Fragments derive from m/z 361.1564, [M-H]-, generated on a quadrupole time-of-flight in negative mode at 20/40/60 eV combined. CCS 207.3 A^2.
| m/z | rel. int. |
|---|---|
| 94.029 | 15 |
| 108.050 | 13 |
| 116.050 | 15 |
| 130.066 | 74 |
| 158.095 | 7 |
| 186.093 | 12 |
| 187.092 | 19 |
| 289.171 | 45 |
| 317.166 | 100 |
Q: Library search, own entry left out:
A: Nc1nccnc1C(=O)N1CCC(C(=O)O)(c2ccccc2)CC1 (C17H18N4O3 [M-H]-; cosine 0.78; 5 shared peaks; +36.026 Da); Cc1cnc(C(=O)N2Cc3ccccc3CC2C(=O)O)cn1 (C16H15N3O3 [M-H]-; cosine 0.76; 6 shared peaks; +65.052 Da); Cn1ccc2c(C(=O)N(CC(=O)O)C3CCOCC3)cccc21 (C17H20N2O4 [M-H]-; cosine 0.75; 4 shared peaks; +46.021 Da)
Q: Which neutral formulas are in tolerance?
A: C17H25F3N2OS (-0.8 ppm), C14H24ClFN6O2 (+1.0 ppm), C22H22N2O3 (+1.8 ppm), C14H29ClF2N2O2S (+8.4 ppm); 76 CHNOPSFCl formulas within 10 ppm
Q: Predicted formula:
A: C22H22N2O3
Q: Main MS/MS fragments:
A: 317.166 C21H21N2O-, 289.171 C20H21N2-, 130.066 C9H8N-
Q: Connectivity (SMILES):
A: c1(C2(C(=O)O)CCN(C(=O)c3cc4ccccc4n3C)CC2)ccccc1
